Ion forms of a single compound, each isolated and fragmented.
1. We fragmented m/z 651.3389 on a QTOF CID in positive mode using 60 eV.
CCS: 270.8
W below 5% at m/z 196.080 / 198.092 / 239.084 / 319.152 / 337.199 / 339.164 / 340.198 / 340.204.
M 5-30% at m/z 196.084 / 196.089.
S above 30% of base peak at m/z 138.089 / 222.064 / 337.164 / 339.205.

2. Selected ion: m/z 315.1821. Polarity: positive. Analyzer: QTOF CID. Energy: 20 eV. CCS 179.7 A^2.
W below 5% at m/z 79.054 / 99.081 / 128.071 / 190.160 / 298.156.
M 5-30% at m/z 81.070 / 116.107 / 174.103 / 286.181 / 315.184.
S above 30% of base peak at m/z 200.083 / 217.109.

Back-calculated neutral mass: 314.1748 from 651.3389 as [2M+Na]+, 314.1748 from 315.1821 as [M+H]+.
formula: C17H22N4O2
fragments: from the [M+H]+ precursor, 286.181 C16H22N4O+; 217.109 C11H13N4O+; 200.083 C11H10N3O+; 116.107 C6H14NO+; 81.070 C6H9+
smiles: Cc1cn(-c2ccccc2)nc1NC(=O)NC(CCO)C1CC1
